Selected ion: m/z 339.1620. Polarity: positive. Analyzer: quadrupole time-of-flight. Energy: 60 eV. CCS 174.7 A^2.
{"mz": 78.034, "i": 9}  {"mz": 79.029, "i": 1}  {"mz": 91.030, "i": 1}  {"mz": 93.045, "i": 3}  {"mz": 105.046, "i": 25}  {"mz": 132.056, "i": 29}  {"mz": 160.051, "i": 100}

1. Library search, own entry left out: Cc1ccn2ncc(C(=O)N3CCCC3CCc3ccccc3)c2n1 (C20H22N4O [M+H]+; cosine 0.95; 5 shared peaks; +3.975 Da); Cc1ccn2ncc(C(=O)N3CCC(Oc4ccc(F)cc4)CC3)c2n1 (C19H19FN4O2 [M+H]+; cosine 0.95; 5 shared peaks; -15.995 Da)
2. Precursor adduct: [M+H]+
3. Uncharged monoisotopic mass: 338.1543
4. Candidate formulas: C19H19FN4O (+1.3 ppm), C16H20F2N4O2 (-2.1 ppm), C17H24FN2O2P (-3.6 ppm), C15H28Cl2N2O2 (+5.7 ppm), C20H28Cl2 (-6.2 ppm); 49 CHNOPSFCl formulas within 10 ppm
5. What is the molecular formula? C19H19FN4O
6. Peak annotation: 160.051 C8H6N3O+; 78.034 C5H4N+
7. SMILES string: Cc1ccn2ncc(C(=O)N3CCCC3Cc3cccc(F)c3)c2n1
8. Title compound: 2-[(3-fluorophenyl)methyl]-1-{5-methylpyrazolo[1,5-a]pyrimidine-3-carbonyl}pyrrolidine
